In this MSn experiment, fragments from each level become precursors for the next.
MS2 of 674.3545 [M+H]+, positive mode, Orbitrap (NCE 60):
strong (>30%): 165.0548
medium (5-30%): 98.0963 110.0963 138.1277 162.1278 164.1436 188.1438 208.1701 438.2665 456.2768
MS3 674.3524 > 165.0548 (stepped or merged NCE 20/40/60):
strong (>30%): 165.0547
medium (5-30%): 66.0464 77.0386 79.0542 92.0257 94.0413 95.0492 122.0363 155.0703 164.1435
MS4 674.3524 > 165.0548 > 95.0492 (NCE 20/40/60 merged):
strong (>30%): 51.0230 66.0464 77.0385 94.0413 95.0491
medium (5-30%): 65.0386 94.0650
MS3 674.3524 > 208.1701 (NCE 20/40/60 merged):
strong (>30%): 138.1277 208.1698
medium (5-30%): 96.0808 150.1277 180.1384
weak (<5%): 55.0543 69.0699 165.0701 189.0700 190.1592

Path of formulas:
C36H52NO11+ -(C27H43NO8)-> C9H9O3+ -(C3H2O2)-> C6H7O+
C36H52NO11+ -(C23H30O10)-> C13H22NO+
1. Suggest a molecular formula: C36H51NO11
2. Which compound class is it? Lipids and lipid-like molecules > Steroids and steroid derivatives > Steroidal alkaloids
3. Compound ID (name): veratridine
4. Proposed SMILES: COc1ccc(C(=O)OC2CCC3(C)C4CCC5C6(O)CC(O)C7(O)C(CN8CC(C)CCC8C7(C)O)C6(O)CC53OC24O)cc1OC
5. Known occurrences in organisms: Zieria smithii, Zanthoxylum ovalifolium and others
